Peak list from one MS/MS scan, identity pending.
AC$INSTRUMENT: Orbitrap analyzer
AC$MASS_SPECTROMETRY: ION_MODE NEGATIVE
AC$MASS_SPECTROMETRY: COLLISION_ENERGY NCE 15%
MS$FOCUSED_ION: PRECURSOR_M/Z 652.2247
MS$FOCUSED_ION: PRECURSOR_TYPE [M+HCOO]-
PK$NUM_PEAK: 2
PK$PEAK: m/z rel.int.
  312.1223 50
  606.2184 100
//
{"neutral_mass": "607.2265", "precursor_ion": "C30H38NO15-", "fragments": "606.2184 C29H36NO13-", "neutral_losses": "CH2O2 (formic acid from the adduct) to 606.2184", "formula": "C29H37NO13", "rdbe": "12", "class": "Isoquinolines and derivatives / Benzylisoquinolines", "groups": "amide; phenol; alcohol; glycoside; benzene ring", "smiles": "CC(=O)N1CCc2ccc(O)c(OC3OC(COC4OCC(O)(CO)C4O)C(O)C(O)C3O)c2C1Cc1ccc(O)cc1"}
